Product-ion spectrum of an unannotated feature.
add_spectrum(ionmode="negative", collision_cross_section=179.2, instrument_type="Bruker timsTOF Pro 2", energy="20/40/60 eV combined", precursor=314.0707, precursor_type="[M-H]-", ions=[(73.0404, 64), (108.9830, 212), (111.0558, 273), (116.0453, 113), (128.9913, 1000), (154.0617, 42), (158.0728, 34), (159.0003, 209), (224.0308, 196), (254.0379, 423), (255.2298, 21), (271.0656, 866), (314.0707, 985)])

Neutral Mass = 315.0786
Formula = C13H15ClFN3O3
Rdbe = 7
Groups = amide; secondary amine; urea; benzene ring; aryl fluoride; aryl chloride
Smiles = C(NC1CCOC1c1ccc(Cl)c(F)c1)C(=O)NC(N)=O
